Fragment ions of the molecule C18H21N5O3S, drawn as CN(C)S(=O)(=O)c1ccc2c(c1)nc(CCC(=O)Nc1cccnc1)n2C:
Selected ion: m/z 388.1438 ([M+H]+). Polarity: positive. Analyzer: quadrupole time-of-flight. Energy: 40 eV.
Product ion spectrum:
95.0604 14%
132.0686 13%
158.0843 44%
185.0710 20%
186.0791 52%
279.1244 21%
294.0908 100%
296.0893 9%
Ion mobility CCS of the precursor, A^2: 179.1
